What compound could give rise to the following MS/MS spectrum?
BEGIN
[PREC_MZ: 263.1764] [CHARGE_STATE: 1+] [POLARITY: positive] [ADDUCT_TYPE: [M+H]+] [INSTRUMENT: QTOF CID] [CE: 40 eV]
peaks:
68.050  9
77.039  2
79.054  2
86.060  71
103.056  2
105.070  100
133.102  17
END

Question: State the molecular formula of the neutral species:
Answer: C15H22N2O2
Question: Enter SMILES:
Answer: Cc1ccccc1CC(C)NC(=O)C1CC(O)CN1
